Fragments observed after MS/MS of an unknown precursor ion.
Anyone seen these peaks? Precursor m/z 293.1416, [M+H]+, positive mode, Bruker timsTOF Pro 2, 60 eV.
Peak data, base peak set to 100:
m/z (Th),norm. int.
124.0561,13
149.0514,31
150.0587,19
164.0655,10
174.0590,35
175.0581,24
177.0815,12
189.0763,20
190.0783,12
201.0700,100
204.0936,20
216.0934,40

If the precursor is [M+H]+, then M = 293.1416 - 1.0073 = 292.1343 Da.
23 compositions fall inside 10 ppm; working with C14H17FN4O2 (+2.6 ppm; RDBE 8).
With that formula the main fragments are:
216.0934 C12H11FN3+, loss of C2H7NO2
204.0936 C11H11FN3+, loss of C3H7NO2
174.0590 C10H7FN2+, loss of C4H11N2O2
150.0587 C8H7FN2+, loss of C6H11N2O2
149.0514 C8H6FN2+, loss of C6H12N2O2
The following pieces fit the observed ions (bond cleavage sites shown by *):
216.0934 *C1CC(*)N(c2nc3c(F)cccc3n2C)C1
150.0587 *c1nc2c(F)cccc2n1C
149.0514 *c1nc2c(F)cccc2n1C
Solution: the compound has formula C14H17FN4O2 and SMILES COC1CC(C(N)=O)N(c2nc3c(F)cccc3n2C)C1.
